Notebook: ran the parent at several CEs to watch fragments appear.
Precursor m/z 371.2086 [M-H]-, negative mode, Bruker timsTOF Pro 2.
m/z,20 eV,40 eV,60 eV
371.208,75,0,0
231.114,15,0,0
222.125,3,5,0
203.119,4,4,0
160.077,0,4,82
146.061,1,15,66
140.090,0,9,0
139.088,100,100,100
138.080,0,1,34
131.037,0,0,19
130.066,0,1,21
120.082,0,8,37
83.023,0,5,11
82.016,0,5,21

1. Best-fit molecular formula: C20H28N4O3
2. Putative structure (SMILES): CCc1ccccc1NC(=O)CN(C)CC(=O)Nc1cc(C(C)(C)C)no1
